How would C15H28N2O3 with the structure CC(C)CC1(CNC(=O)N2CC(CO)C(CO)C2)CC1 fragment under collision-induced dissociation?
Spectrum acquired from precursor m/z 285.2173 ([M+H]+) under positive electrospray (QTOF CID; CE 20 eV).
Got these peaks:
96.0810 4; 97.0654 5; 110.0604 2; 112.0761 3; 113.0603 6
128.1438 9; 132.1027 16; 140.0715 5; 158.0818 89; 285.2180 100
CCS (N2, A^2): 170.3
